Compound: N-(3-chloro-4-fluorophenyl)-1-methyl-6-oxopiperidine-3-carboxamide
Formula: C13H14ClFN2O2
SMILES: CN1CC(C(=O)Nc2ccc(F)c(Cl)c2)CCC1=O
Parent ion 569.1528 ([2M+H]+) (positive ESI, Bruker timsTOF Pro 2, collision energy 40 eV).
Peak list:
TALL (> 30 %) | 285.0799
MEDIUM (5–30 %) | 140.0704
SHORT (≤ 5 %) | 112.0743 242.0381
